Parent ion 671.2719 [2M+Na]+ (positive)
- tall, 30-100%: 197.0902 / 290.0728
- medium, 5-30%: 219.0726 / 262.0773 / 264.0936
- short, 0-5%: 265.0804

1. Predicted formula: C12H19F3N4O3
2. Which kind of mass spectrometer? Bruker timsTOF Pro 2
3. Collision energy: 60 eV
4. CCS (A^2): 251.9
